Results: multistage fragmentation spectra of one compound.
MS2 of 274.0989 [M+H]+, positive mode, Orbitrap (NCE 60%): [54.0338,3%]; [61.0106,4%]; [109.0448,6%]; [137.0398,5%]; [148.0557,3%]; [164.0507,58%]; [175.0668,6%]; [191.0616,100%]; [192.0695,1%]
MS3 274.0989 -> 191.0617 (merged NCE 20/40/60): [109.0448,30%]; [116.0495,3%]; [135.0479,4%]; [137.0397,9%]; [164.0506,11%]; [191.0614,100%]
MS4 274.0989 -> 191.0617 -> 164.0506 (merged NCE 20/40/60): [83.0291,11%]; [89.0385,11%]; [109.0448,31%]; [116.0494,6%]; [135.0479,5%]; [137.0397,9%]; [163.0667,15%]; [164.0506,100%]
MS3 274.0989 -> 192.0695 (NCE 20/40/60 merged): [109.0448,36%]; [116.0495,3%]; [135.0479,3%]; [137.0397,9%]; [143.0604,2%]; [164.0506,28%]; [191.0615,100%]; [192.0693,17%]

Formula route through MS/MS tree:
C14H13FN3O2+ -(C4H5NO)-> C10H8FN2O+ -(CHN)-> C9H7FNO+
C14H13FN3O2+ -(C4H4NO)-> C10H9FN2O+
What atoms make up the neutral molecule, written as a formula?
C14H12FN3O2
SMILES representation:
Cn1nccc1-c1ccc(F)cc1OCc1ccon1
